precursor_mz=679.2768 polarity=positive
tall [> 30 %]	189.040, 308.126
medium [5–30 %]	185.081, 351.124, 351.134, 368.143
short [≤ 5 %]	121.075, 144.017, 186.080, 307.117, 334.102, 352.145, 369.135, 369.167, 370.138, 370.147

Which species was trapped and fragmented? [2M+Na]+
Which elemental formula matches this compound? C18H20N2O4
For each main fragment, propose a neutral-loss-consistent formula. 308.126 C17H19NNaO3+
Functional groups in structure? amide; methoxy; benzene ring
What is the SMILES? c1ccc(OC)c(OCc2cccc(C(=O)N(C)C)c2)c1C(N)=O
MS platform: Bruker timsTOF Pro 2
Collision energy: 60 eV
Collision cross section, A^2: 254.6
